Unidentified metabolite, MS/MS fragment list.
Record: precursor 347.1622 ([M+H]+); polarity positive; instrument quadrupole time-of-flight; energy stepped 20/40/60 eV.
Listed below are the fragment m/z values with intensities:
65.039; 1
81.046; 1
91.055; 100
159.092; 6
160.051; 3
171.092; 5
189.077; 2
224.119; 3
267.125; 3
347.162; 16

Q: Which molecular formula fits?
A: C19H18N6O
Q: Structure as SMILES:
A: Cn1ncc2cc(C(=O)NCc3cnn(Cc4ccccc4)c3)cnc21
